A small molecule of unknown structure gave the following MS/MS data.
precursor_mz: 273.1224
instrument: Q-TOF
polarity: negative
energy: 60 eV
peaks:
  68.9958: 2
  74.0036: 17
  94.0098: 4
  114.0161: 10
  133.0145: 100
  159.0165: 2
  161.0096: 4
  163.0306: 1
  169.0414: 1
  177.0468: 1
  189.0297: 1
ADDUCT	[M-H]-
FORMULA	C13H17F3N2O
GROUPS	amide, trifluoromethyl
SMILES	c1(C(=O)N2CCCCC(C)C2)c[nH]c(C(F)(F)F)c1
